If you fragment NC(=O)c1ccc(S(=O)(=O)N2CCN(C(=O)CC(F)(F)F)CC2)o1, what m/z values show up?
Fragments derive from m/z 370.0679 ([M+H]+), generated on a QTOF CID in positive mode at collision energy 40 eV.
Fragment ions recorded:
dominant, >30%: 95.0130 [C5H3O2+] 112.0633 [C5H8N2O+] 233.0900 261.0853 289.0292
intermediate, 5-30%: 83.0607 [C4H7N2+] 225.0666 247.0181
